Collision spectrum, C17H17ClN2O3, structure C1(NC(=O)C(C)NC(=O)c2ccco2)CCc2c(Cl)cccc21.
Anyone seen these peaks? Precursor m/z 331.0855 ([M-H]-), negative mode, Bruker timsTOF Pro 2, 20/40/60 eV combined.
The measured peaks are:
strong (>30%): 263.0596 [C13H12ClN2O2-] 331.0860 [C17H16ClN2O3-]
medium (5-30%): 113.0348 [C4H5N2O2-] 181.0617 [C8H9N2O3-]
weak (<5%): 112.0275 [C4H4N2O2-] 149.0154 164.0269 [C9H7ClN-] 235.0636 [C12H12ClN2O-]
Collision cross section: 180.1
